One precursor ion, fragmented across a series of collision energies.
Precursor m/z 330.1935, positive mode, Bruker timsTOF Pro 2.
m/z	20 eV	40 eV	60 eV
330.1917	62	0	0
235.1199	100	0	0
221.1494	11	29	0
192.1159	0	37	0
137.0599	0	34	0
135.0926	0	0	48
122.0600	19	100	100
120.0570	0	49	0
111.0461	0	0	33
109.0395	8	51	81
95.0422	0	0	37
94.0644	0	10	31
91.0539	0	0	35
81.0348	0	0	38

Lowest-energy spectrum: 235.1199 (C11H15N4O2+) on top. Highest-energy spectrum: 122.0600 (C7H8NO+) on top.
1. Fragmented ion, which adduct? [M+H]+
2. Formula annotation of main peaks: 235.1199 C11H15N4O2+, 135.0926 C8H11N2+, 122.0600 C7H8NO+, 120.0570 C6H6N3+, 94.0644 C6H8N+, 81.0348 C5H5O+
3. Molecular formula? C17H23N5O2
4. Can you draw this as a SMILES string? COC1CC(CNC(=O)c2c(C)ccn2C)N(c2ccncn2)C1
